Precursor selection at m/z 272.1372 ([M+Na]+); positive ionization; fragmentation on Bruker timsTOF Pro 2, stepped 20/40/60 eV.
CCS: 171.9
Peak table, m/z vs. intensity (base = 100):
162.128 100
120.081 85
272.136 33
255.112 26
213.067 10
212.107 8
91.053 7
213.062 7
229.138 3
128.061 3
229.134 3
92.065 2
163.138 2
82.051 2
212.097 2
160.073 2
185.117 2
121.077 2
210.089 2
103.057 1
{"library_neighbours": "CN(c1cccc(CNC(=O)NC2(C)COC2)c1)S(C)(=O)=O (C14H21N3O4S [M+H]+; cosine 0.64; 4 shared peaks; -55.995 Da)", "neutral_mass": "249.1477", "candidate_formulas": "C13H19N3O2 (+1.0 ppm), C10H20FN3O3 (-3.6 ppm), C8H20ClN7 (+4.4 ppm), C11H24NO3P (-5.6 ppm), C12H24ClNO2 (-6.3 ppm)", "formula": "C13H19N3O2", "fragments": "255.112 C13H16N2NaO2+; 212.107 C12H15NNaO+; 162.128 C11H16N+; 120.081 C8H10N+; 91.053 C7H7+", "smiles": "Cc1ccccc1N(CC(=O)NC(N)=O)C(C)C"}
